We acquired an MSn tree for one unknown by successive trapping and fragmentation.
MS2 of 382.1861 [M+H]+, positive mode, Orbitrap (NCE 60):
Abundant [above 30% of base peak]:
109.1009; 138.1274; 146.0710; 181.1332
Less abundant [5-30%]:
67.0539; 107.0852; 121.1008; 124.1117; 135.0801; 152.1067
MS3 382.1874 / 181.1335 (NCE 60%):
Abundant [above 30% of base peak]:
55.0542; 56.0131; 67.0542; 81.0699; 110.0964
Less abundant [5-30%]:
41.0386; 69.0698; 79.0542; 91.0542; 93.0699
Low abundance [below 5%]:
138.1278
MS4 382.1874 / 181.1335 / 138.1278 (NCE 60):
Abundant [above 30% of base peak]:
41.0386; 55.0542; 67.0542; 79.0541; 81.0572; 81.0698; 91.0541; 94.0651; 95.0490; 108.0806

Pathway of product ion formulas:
C20H24N5O3+, minus C10H7N3O2 gives C10H17N2O+, minus CHNO gives C9H16N+
1. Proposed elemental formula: C20H23N5O3
2. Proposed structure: CC1CC(C)CC2(C1)NC(=O)N(CC(=O)Nc1ccc3nccnc3c1)C2=O
